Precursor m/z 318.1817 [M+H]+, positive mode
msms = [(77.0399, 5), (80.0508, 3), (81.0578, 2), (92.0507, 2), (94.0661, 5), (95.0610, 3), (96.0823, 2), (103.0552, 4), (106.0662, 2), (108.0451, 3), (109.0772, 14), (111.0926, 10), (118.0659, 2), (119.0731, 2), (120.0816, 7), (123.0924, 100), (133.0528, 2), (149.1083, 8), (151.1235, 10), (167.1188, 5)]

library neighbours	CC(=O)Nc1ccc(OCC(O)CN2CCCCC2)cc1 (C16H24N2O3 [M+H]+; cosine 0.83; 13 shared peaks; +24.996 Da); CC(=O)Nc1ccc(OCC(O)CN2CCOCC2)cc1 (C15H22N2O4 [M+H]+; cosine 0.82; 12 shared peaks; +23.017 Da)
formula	C17H23N3O3
diagnostic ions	77.0399 = phenyl
smiles	CC(=O)Nc1ccc(OCC(O)Cn2nc(C)c(C)c2C)cc1
instrument	Bruker timsTOF Pro 2
collision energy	60 eV
ccs	173.4
